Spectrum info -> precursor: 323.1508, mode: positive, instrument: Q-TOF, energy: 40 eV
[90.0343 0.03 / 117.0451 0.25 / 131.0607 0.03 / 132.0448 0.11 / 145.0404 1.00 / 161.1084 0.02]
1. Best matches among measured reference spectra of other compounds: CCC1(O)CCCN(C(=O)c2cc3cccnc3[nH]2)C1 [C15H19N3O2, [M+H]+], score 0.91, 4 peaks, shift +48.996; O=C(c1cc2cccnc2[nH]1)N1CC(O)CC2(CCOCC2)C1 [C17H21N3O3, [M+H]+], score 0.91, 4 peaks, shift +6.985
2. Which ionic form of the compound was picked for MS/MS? [M+H]+
3. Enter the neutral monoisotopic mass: 322.1430
4. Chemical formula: C18H18N4O2
5. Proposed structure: CC(=O)N(C)Cc1ccccc1NC(=O)c1ccc2[nH]cnc2c1
